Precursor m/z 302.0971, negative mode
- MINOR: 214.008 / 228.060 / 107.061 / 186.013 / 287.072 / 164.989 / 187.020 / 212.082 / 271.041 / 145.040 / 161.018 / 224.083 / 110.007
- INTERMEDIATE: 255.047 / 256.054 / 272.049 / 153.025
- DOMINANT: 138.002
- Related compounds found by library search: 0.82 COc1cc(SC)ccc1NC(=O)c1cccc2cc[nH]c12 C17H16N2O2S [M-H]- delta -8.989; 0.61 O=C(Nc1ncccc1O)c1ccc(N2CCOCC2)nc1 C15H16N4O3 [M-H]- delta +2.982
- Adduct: [M-H]-
- Formula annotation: C15H17N3O2S
- Determine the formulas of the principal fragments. 272.049 C13H10N3O2S-, 256.054 C13H10N3OS-, 228.060 C12H10N3S-, 153.025 C7H7NOS-, 107.061 C6H7N2-
- Predicted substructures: amide; methoxy; thioether; benzene ring; pyrazole
- SMILES: COc1cc(SC)ccc1NC(=O)c1cc(C2CC2)[nH]n1
- What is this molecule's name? 5-cyclopropyl-N-[2-methoxy-4-(methylsulfanyl)phenyl]-1H-pyrazole-3-carboxamide
- Instrument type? Bruker timsTOF Pro 2
- CE: 40 eV
- Collision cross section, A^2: 179.2
